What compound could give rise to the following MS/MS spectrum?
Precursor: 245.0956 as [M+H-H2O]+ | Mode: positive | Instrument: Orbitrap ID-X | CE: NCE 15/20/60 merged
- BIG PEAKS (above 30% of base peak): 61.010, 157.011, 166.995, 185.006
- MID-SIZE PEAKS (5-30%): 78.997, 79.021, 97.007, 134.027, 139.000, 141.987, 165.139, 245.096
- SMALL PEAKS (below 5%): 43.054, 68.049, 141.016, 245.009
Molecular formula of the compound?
C10H18N2O4S
Predicted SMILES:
C1(NS(=O)(=O)N2CCCC2)CCC(C(=O)O)C1
